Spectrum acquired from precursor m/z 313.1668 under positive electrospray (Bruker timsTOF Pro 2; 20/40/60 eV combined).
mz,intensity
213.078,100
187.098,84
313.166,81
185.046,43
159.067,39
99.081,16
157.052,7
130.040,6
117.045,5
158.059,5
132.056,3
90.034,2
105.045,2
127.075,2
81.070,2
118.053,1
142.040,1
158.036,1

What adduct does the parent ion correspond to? [M+H]+. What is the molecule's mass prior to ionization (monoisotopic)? 312.1586. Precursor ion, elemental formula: C17H21N4O2+. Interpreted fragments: 213.078 C11H9N4O+; 187.098 C10H11N4+; 185.046 C9H5N4O+; 159.067 C8H7N4+; 157.052 C8H5N4+; 99.081 C6H11O+. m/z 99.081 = C6H11O+. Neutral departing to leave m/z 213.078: C6H12O. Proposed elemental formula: C17H20N4O2. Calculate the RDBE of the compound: 10. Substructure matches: amide; nitrile; benzene ring; imidazole. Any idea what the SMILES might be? CCn1c(NC(=O)C2CCCOC2C)nc2cc(C#N)ccc21.
